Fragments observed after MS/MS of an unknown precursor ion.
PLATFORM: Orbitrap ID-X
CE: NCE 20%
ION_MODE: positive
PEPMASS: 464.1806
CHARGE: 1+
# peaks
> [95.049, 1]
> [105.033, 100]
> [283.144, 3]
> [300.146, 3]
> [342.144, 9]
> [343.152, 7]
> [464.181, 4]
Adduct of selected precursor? [M+H]+. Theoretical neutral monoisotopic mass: 463.1743. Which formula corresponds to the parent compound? C25H25N3O6. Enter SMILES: CCOc1cc(NC(=O)c2ccc(C)c([N+](=O)[O-])c2)c(OCC)cc1NC(=O)c1ccccc1.
